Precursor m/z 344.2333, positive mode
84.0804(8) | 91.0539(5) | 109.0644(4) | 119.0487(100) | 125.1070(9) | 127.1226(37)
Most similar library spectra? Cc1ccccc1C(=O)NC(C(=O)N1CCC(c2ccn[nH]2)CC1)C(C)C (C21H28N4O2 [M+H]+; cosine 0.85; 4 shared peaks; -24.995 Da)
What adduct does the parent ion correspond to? [M+H]+
Formula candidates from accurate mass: C20H29N3O2 (+0.1 ppm), C17H33ClF3N (+1.9 ppm), C18H34NO3P (-4.7 ppm); 12 CHNOPSFCl formulas within 5 ppm
Q: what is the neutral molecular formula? C20H29N3O2
What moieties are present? amide, tertiary amine, benzene ring, piperazine, pyrrolidine
Structure, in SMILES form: Cc1ccc(C(=O)NC(C(=O)N2CCN3CCCC3C2)C(C)C)cc1
MS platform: Orbitrap ID-X
Collision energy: 60% (normalized)
